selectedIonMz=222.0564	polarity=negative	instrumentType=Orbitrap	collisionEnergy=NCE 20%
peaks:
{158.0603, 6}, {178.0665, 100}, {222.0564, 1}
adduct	[M-H]-
formula	C11H10FNO3
name	2-fluoro-5-(2-oxopyrrolidin-1-yl)benzoic acid
smiles	O=C(O)c1cc(N2CCCC2=O)ccc1F
